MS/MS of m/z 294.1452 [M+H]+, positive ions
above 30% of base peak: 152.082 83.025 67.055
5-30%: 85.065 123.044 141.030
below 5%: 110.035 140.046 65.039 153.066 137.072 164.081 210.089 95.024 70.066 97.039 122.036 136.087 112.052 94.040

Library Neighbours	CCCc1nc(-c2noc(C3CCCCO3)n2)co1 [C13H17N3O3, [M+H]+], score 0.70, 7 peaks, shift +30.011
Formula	C14H19N3O4
Smiles	CCCc1nc(-c2noc(COC3CCOCC3)n2)co1
Instrument	Bruker timsTOF Pro 2
Collision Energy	40 eV
Ccs	172.3
